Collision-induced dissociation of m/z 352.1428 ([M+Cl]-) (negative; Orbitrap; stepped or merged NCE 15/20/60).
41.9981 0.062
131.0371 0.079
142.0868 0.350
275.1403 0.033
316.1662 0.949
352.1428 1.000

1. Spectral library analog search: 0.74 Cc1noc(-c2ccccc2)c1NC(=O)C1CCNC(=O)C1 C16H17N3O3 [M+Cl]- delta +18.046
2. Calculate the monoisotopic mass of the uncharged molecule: 317.1739
3. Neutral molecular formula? C17H23N3O3
4. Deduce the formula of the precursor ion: C17H23ClN3O3-
5. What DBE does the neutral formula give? 8
6. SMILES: Cc1noc(-c2ccccc2)c1NC(=O)NC(C)(C)C(C)(C)O
